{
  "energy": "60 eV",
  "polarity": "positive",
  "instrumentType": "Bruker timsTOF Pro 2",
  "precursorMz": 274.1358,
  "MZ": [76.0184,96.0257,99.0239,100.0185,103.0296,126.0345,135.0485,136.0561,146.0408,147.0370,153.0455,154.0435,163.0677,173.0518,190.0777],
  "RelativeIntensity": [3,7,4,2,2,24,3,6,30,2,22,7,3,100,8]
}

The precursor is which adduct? [M+H]+
Formula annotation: C15H16FN3O
Can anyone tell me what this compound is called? N-{3-fluoro-[2,3'-bipyridin]-6'-yl}-2,2-dimethylpropanamide
Enter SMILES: CC(C)(C)C(=O)Nc1ccc(-c2ncccc2F)cn1
